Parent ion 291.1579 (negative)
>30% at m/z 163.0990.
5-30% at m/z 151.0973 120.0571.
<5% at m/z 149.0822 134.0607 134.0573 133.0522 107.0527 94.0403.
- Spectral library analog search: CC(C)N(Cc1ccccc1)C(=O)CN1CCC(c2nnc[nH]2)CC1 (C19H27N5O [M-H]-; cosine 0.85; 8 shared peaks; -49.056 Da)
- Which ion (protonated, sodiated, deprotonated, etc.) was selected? [M-H]-
- Formula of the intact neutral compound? C13H20N6O2
- Determine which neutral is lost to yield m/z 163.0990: C5H8N2O2
- What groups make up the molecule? amide, lactam, tertiary amine, piperidine, piperazine
- What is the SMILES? O=C1CN(C(=O)CN2CCC(c3nnc[nH]3)CC2)CCN1
- MS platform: Bruker timsTOF Pro 2
- CE: 40 eV
- Collision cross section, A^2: 168.1
